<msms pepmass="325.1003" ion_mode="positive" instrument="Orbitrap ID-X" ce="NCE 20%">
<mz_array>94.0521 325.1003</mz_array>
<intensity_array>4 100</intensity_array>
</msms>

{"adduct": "[M+H]+", "candidate_formulas": "C10H12N8O5 (-0.1 ppm), C10H17F5N2O2S (-0.2 ppm), C18H16N2O2S (-0.7 ppm), C15H20ClF3S (+1.2 ppm); 36 CHNOPSFCl formulas within 5 ppm", "formula": "C18H16N2O2S", "precursor_ion": "C18H17N2O2S+", "groups": "sulfonamide; benzene ring; pyridine", "smiles": "Cc1ccc(-c2ccc(S(=O)(=O)Nc3cccnc3)cc2)cc1"}
